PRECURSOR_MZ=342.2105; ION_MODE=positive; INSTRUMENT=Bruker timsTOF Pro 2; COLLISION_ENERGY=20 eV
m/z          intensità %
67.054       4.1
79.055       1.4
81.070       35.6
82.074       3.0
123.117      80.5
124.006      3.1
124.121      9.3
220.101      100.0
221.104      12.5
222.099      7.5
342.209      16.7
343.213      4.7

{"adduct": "[M+H]+", "formula": "C18H31NO3S", "smiles": "CC(NC(=O)CS(=O)(=O)CC1CCCCC1)C1CC2CCC1C2"}
